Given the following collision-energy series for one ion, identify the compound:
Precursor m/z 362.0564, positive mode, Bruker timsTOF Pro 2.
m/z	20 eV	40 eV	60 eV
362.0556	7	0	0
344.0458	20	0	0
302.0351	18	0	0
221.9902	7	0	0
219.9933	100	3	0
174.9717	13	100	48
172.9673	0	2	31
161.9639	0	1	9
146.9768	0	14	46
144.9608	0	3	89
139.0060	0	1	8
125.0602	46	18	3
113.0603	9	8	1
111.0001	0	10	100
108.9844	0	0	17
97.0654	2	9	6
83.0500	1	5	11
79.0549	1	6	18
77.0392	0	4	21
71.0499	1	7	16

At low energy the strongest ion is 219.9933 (C8H8Cl2NO2+), but at high energy 111.0001 (C6H4Cl+) outgrows it.
Question: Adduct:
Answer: [M+H]+
Question: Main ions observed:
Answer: 344.0458 C15H16Cl2NO4+; 302.0351 C13H14Cl2NO3+; 219.9933 C8H8Cl2NO2+; 174.9717 C7H5Cl2O+; 146.9768 C6H5Cl2+; 144.9608 C6H3Cl2+; 125.0602 C7H9O2+; 111.0001 C6H4Cl+
Question: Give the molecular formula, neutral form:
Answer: C15H17Cl2NO5
Question: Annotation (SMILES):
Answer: O=C(O)CC1(NC(=O)COc2ccc(Cl)cc2Cl)CCOCC1
